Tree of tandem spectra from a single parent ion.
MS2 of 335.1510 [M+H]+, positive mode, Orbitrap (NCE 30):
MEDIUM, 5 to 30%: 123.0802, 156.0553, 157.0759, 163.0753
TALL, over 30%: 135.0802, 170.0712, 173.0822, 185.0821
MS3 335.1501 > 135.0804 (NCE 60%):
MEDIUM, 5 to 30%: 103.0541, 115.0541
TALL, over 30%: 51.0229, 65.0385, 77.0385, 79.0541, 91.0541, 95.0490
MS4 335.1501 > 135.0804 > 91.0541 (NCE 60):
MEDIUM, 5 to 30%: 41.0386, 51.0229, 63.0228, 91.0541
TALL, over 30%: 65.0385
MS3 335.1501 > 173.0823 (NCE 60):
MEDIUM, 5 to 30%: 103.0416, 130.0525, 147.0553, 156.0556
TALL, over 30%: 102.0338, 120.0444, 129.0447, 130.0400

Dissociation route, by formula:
C19H19N4O2+ -(C10H8N4O)-> C9H11O+ -(C2H4O)-> C7H7+
C19H19N4O2+ -(C10H10O2)-> C9H9N4+
1. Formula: C19H18N4O2
2. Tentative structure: Cc1cc(C)cc(OCC(=O)NN=Cc2cnc3ccccc3n2)c1
